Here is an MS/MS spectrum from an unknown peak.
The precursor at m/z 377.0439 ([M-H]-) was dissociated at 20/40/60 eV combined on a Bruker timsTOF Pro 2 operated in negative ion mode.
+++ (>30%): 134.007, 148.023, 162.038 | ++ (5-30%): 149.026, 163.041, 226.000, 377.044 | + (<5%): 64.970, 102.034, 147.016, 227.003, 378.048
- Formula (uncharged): C17H15FN2O3S2
- In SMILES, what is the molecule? O=C(CS(=O)(=O)Cc1nc2ccccc2s1)NCc1ccc(F)cc1
